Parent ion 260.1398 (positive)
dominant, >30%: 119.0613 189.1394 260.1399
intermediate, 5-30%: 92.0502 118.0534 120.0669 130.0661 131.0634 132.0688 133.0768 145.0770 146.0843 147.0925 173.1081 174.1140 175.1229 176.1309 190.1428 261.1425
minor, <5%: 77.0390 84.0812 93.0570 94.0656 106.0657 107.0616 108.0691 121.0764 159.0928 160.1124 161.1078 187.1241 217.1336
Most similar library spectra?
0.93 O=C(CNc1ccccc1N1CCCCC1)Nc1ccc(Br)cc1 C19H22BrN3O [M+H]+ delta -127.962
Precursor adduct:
[M+H-NH3]+
Computed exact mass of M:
276.1586
Possible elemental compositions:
C14H20N4O2 (+1.6 ppm), C11H21FN4O3 (-2.5 ppm), C12H25N2O3P (-4.4 ppm), C9H21ClN8 (+4.7 ppm), C13H24O6 (+6.5 ppm); 8 CHNOPSFCl formulas within 10 ppm
Based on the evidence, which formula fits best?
C14H20N4O2
Functional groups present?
amide, imide, aniline nitrogen, urea, benzene ring, piperidine
What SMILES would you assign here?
NC(=O)NC(=O)CNc1ccccc1N1CCCCC1
Instrument:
Bruker timsTOF Pro 2
CE:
stepped 20/40/60 eV
Collision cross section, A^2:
155.2
